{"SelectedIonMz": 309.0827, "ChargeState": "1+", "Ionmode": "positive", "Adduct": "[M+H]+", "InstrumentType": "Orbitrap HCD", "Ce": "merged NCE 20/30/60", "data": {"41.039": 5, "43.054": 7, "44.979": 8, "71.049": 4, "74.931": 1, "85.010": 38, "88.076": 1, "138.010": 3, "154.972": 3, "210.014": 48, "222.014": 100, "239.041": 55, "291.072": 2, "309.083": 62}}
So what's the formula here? C15H17ClN2OS. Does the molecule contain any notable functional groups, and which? amide, benzene ring, thiazole, aryl chloride. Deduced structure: CCCC(=O)NCCc1csc(-c2ccc(Cl)cc2)n1. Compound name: Azoramide.
